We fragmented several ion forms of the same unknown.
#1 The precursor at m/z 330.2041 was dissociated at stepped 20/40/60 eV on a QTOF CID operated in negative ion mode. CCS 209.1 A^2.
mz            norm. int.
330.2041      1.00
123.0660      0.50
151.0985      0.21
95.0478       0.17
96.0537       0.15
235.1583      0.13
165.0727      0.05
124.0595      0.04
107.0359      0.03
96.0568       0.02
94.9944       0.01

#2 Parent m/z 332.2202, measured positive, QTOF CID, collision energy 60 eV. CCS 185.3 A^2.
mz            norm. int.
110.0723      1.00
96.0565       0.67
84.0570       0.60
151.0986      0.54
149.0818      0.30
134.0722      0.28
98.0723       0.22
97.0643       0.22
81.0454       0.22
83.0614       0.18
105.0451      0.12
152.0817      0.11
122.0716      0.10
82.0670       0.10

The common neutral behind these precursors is 331.2114 from 330.2041 as [M-H]-; 331.2129 from 332.2202 as [M+H]+.
Neutral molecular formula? C16H25N7O. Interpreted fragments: from the [M+H]+ precursor, 151.0986 C7H11N4+; 149.0818 C7H9N4+; 110.0723 C5H8N3+; 96.0565 C4H6N3+; 84.0570 C3H6N3+. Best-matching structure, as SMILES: Cc1c(NC(=O)C2Cn3c(C)nnc3CN2C)cnn1CC(C)C.
